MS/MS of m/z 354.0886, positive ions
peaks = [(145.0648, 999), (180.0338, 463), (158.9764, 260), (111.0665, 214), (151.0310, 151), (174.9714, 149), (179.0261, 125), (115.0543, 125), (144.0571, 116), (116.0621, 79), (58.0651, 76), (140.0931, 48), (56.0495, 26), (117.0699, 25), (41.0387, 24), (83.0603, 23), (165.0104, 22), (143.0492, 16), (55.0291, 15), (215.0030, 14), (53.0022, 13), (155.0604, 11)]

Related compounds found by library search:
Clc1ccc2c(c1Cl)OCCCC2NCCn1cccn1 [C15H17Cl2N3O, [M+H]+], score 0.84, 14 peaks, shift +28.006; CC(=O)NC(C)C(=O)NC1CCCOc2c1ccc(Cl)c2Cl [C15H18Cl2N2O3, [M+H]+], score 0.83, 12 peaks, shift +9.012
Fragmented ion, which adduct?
[M+H]+
What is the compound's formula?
C15H17Cl2N5O
Report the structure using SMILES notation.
Clc1ccc2c(c1Cl)OCCCC2NCc1nnnn1C1CC1
Exam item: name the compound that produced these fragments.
8,9-dichloro-N-[(1-cyclopropyl-1H-1,2,3,4-tetrazol-5-yl)methyl]-2,3,4,5-tetrahydro-1-benzoxepin-5-amine
MS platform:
Orbitrap ID-X
CE:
NCE 60
